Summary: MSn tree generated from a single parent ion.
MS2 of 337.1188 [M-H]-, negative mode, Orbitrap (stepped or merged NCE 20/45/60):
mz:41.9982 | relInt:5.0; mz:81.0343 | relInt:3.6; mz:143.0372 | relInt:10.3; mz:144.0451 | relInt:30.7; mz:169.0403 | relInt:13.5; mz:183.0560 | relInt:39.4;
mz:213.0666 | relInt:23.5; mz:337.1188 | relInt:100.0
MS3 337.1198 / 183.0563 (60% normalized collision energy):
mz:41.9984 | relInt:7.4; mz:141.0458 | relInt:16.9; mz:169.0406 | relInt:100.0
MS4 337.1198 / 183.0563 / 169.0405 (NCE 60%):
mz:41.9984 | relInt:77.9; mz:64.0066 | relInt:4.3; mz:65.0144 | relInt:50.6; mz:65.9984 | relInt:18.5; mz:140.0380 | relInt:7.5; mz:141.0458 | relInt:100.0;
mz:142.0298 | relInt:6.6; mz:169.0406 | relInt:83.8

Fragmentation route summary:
C19H17N2O4-, minus C8H10O3 gives C11H7N2O-, minus CH2 gives C10H5N2O-
{"formula": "C19H18N2O4", "smiles": "Cc1ccc(C2COCCN2C(=O)c2c[nH]c(=O)c3ccccc23)o1"}
